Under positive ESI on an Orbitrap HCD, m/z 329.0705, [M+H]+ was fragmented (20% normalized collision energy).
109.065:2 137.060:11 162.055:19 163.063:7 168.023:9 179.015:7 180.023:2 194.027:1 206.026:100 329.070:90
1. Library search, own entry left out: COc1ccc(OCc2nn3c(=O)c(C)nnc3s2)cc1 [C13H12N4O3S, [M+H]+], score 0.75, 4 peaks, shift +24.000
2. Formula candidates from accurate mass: C15H12N4O3S (+0.6 ppm), C13H14F2N4S2 (+1.3 ppm), C10H13ClN8OS (+3.3 ppm), C11H18Cl2F4O2 (+3.7 ppm); 48 CHNOPSFCl formulas within 5 ppm
3. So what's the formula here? C15H12N4O3S
4. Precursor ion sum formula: C15H13N4O3S+
5. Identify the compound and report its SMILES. COc1cccc(OCc2nn3c(-c4ccco4)nnc3s2)c1
